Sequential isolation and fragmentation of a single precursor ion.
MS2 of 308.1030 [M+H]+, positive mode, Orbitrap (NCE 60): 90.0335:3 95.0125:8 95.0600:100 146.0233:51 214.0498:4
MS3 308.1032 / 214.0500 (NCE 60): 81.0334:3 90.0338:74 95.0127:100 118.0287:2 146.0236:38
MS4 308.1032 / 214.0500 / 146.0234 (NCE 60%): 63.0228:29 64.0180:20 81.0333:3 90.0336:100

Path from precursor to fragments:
C17H14N3O3+, minus C5H6N2 gives C12H8NO3+, minus C4H4O gives C8H4NO2+
{"formula": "C17H13N3O3", "smiles": "O=C(Nc1ccccc1C(=O)Nc1ccncc1)c1ccco1"}
